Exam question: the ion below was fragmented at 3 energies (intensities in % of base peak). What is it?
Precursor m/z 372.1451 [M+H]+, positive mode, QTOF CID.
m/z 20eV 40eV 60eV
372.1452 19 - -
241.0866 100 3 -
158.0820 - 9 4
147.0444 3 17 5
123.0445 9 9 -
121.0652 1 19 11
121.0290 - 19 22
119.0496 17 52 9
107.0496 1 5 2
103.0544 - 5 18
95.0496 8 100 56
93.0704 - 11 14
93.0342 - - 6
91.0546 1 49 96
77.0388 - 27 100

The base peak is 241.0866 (C15H13O3+) when the collision energy is low and 77.0388 (C6H5+) when it is high.
1. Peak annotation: 241.0866 C15H13O3+, 147.0444 C9H7O2+, 121.0652 C8H9O+, 121.0290 C7H5O2+, 119.0496 C8H7O+, 103.0544 C8H7+, 95.0496 C6H7O+, 93.0704 C7H9+
2. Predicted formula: C20H21NO6
3. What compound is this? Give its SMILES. O=C(O)C1CN(C(=O)c2ccccc2OCCOc2ccccc2)CCO1
